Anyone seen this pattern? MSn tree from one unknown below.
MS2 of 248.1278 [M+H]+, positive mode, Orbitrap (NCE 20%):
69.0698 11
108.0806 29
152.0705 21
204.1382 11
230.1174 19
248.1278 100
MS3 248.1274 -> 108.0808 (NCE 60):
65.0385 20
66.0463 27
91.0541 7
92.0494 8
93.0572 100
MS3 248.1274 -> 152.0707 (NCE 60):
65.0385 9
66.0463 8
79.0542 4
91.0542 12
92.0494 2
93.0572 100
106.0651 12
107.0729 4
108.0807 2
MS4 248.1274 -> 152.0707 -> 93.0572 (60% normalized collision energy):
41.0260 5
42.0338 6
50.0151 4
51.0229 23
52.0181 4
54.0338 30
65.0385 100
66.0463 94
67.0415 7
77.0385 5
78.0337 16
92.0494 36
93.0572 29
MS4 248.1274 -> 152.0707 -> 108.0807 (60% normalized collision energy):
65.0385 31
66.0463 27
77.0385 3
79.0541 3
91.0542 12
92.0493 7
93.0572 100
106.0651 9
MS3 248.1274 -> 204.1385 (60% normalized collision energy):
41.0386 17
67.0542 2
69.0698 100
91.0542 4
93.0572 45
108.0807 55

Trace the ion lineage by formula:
C14H18NO3+ -(C7H8O3)-> C7H10N+
C14H18NO3+ -(C6H8O)-> C8H10NO2+ -(C2H3O2)-> C6H7N+
C14H18NO3+ -(C6H8O)-> C8H10NO2+ -(CO2)-> C7H10N+
C14H18NO3+ -(CO2)-> C13H18NO+
{"formula": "C14H17NO3", "smiles": "Cc1cc(NC(=O)C2CCCC2)ccc1C(=O)O"}
